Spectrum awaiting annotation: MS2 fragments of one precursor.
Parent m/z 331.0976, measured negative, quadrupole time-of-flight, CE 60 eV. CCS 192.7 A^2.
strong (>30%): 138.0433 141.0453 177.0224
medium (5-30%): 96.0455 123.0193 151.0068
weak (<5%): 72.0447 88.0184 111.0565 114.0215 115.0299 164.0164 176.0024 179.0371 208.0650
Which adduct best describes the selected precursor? [M-H]-. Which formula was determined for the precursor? C16H16ClN4O2-. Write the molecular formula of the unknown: C16H17ClN4O2. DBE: 10. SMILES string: Cc1nc(C(=O)N(C)C(C)c2nc3cc(Cl)ccc3[nH]2)c(C)o1. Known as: N-[1-(5-chloro-1H-1,3-benzodiazol-2-yl)ethyl]-N,2,5-trimethyl-1,3-oxazole-4-carboxamide.
